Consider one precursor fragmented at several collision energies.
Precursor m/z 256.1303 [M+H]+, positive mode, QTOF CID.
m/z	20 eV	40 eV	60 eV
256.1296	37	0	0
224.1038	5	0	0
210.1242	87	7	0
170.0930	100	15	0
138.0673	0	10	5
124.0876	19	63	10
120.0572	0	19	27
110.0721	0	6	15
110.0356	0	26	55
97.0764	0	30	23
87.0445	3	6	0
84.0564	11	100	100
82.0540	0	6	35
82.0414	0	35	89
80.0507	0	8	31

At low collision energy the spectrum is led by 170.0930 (C7H12N3O2+); at high energy, 84.0564 (C3H6N3+) takes over.
Q: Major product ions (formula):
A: 210.1242 C10H16N3O2+, 170.0930 C7H12N3O2+, 138.0673 C6H8N3O+, 124.0876 C6H10N3+, 120.0572 C6H6N3+, 110.0721 C5H8N3+, 110.0356 C4H4N3O+, 97.0764 C5H9N2+
Q: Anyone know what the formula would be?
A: C11H17N3O4
Q: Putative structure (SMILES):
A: CC(C)(C(=O)O)n1cc(NC(=O)CCOC)cn1
